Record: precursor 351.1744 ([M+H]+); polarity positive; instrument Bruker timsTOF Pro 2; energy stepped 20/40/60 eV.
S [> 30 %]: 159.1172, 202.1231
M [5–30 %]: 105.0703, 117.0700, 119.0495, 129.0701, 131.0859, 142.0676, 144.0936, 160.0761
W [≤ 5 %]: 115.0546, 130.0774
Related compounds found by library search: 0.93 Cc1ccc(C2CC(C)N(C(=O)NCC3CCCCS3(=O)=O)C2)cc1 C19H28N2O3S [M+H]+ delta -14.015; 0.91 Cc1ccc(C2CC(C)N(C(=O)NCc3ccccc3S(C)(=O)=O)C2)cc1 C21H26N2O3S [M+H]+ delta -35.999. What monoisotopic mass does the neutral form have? 350.1664. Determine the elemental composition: C18H26N2O3S. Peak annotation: 202.1231 C13H16NO+; 159.1172 C12H15+; 105.0703 C8H9+. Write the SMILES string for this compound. Cc1ccc(C2CC(C)N(C(=O)N(C)C3CCS(=O)(=O)C3)C2)cc1.
